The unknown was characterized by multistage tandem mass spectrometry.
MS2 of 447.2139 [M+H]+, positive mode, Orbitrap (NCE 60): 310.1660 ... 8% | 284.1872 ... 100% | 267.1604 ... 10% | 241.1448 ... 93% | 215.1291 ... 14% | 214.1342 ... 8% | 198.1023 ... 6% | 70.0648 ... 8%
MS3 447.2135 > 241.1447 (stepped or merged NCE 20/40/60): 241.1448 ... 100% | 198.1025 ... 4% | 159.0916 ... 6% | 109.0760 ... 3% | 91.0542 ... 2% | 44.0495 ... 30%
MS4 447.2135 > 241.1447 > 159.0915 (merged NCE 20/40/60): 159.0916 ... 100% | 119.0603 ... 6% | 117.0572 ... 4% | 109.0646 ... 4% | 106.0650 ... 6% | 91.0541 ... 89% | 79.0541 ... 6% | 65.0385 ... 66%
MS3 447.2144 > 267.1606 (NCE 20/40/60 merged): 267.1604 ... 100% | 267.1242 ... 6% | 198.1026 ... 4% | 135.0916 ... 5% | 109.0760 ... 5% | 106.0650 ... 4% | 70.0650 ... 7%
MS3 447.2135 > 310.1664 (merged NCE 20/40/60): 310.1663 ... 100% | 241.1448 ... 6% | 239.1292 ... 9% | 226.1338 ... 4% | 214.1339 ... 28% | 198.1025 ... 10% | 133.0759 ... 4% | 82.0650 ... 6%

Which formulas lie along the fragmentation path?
C24H27N6O3+ -(C10H10N2O3)-> C14H17N4+ -(C4H6N2)-> C10H11N2+
C24H27N6O3+ -(C8H8N2O3)-> C16H19N4+
C24H27N6O3+ -(C7H7NO2)-> C17H20N5O+
Question: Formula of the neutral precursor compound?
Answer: C24H26N6O3
Question: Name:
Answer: N-(2H-1,3-BENZODIOXOL-5-YL)-4-{6-METHYL-2-[(4-METHYLPHENYL)AMINO]PYRIMIDIN-4-YL}PIPERAZINE-1-CARBOXAMIDE
Question: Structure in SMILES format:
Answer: Cc1ccc(Nc2nc(C)cc(N3CCN(C(=O)Nc4ccc5c(c4)OCO5)CC3)n2)cc1
